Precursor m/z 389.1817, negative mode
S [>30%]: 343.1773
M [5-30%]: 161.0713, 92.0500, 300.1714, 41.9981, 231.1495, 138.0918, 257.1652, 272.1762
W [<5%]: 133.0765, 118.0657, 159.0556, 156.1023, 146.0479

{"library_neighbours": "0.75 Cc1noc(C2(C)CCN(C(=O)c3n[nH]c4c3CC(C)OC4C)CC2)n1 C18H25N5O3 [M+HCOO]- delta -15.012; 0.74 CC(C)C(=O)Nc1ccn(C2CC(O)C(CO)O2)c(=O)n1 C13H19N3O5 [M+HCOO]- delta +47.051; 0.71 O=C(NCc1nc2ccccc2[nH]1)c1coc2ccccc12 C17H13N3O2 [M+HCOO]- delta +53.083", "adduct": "[M+HCOO]-", "neutral_mass": "344.1848", "formula": "C18H24N4O3", "smiles": "CC1(c2cccc(NC(=O)CCC3CCNCC3)c2)NC(=O)NC1=O", "instrument": "Orbitrap ID-X, MSn scans merged into one pseudo-MS2", "collision_energy": "merged NCE 15/20/40/60"}
